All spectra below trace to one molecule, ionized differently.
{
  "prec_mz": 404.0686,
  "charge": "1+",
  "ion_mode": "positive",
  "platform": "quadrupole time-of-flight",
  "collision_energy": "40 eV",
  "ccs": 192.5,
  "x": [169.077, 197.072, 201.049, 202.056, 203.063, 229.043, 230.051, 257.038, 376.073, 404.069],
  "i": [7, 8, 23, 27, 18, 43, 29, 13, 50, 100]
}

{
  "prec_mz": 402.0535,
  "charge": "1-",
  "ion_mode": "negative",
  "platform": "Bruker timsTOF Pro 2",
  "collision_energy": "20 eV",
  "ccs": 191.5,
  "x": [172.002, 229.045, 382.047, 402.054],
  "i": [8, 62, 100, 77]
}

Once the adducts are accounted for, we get 403.0613 from 404.0686 as [M+H]+; 403.0608 from 402.0535 as [M-H]-.
Empirical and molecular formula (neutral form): C19H12F3N3O2S. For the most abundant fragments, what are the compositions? from the [M-H]- precursor, 382.047 C19H10F2N3O2S-, 172.002 C7HF3NO-. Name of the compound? 2-(furan-2-yl)-4,5-dimethyl-N-(2,3,4-trifluorophenyl)thieno[2,3-d]pyrimidine-6-carboxamide. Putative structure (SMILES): Cc1nc(-c2ccco2)nc2sc(C(=O)Nc3ccc(F)c(F)c3F)c(C)c12.
